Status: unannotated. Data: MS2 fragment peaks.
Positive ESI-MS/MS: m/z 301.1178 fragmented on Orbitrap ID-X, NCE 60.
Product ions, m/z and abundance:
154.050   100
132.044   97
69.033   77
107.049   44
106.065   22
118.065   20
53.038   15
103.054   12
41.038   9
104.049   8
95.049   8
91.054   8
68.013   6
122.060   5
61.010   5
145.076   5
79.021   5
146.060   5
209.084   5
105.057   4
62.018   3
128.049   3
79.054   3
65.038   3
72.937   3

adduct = [M+H]+
formula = C16H16N2O4
name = 3-[4-(5-cyclopropyl-1,2-oxazole-3-amido)phenyl]propanoic acid
smiles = O=C(O)CCc1ccc(NC(=O)c2cc(C3CC3)on2)cc1
